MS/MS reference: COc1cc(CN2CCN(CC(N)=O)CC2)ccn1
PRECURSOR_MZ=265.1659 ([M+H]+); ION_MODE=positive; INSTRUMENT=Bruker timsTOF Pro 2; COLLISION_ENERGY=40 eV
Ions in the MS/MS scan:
strong (>30%): 97.077 [C5H9N2+] 98.085 [C5H10N2+] 99.092 [C5H11N2+] 122.061 [C7H8NO+] 136.076 [C8H10NO+] 148.075 [C9H10NO+] 177.103 [C10H13N2O+] 220.145 [C12H18N3O+]
